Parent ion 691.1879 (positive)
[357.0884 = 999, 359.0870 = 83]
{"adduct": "[2M+Na]+", "formula": "C16H18N2O4S", "precursor_ion": "C32H36N4NaO8S2+", "instrument": "Bruker timsTOF Pro 2", "collision_energy": "40 eV", "ccs": "267.1"}
